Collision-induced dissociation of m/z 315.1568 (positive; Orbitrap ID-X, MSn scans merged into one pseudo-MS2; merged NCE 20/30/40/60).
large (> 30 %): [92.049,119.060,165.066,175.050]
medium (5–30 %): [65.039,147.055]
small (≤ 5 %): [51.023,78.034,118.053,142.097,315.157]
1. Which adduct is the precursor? [M+H]+
2. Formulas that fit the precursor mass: C15H18N6O2 (+1.3 ppm), C9H24Cl2N8 (-1.8 ppm), C20H20F2O (+4.1 ppm); 19 CHNOPSFCl formulas within 5 ppm
3. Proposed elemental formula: C15H18N6O2
4. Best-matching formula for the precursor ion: C15H19N6O2+
5. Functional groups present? amide, benzene ring, imidazole
6. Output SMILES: CC(C)c1n[nH]c(CNC(=O)c2ccc3[nH]c(=O)n(C)c3c2)n1
